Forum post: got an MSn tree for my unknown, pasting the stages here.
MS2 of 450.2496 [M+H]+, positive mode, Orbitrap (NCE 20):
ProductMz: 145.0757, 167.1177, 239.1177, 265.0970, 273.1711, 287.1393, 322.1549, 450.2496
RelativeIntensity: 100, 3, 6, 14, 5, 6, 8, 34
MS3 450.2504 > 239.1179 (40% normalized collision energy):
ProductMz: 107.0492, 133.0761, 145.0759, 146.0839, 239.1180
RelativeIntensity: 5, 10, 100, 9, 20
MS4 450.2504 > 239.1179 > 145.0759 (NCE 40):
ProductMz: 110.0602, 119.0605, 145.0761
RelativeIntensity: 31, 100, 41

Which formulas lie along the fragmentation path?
C25H32N5O3+ -(C10H17N3O2)-> C15H15N2O+ -(C6H6O)-> C9H9N2+
Provide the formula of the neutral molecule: C25H31N5O3
Compound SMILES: Cc1ccc2nc(COc3ccccc3C(=O)NCCCN3CCCC(C(N)=O)C3)cn2c1
